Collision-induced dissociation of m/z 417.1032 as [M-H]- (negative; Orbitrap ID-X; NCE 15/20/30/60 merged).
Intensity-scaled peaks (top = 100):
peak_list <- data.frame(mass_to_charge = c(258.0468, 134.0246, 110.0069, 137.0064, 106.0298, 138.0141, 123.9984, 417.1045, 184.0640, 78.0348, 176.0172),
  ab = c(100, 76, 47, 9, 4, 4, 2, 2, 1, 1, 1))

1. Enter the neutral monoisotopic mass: 418.1100
2. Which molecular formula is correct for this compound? C22H18N4O3S
3. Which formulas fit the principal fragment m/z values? 258.0468 C13H10N2O2S-; 137.0064 C7H5OS-; 134.0246 C7H4NO2-; 110.0069 C5H4NS-; 106.0298 C6H4NO-
4. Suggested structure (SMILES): O=C(CSc1ccncc1)Nc1ccc(OCc2nnc(-c3ccccc3)o2)cc1
5. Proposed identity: N-{4-[(5-PHENYL-1,3,4-OXADIAZOL-2-YL)METHOXY]PHENYL}-2-(PYRIDIN-4-YLSULFANYL)ACETAMIDE
